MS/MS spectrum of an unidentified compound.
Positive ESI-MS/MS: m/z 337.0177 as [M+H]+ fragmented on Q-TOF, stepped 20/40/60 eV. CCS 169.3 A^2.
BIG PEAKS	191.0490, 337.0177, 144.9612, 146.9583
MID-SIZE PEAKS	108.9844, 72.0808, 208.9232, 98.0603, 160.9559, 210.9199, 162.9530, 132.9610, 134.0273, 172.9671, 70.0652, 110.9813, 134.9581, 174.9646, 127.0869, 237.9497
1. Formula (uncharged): C12H14Cl2N2O3S
2. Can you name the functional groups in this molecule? amide, sulfonamide, benzene ring, pyrrolidine, aryl chloride
3. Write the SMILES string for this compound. O=C(CNS(=O)(=O)c1c(Cl)cccc1Cl)N1CCCC1
